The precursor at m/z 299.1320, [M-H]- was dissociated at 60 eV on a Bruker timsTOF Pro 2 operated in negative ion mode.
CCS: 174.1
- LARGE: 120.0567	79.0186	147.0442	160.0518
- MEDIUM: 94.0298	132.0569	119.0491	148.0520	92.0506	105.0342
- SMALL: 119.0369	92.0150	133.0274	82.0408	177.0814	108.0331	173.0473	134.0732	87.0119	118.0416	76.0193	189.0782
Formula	C16H17FN4O
Smiles	c1ccc(-c2nnc(CCNCc3cc(F)ccc3C)[nH]2)o1
